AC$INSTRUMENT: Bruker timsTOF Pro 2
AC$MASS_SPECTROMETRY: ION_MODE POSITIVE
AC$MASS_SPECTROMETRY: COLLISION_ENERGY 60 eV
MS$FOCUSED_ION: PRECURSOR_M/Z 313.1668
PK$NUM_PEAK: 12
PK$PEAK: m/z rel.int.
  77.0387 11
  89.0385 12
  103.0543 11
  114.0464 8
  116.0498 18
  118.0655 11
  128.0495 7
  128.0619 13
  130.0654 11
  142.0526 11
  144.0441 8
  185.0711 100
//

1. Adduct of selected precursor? [M+H]+
2. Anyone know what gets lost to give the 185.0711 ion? C6H12N2O
3. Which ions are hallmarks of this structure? 77.0387 = phenyl
4. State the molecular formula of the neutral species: C17H20N4O2
5. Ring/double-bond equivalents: 10
6. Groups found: amide, benzene ring, piperidine, pyrazole
7. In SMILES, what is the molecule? Cn1ncc(C(=O)N2CCCC(C(N)=O)C2)c1-c1ccccc1
8. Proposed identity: 1-(1-methyl-5-phenyl-1H-pyrazole-4-carbonyl)piperidine-3-carboxamide
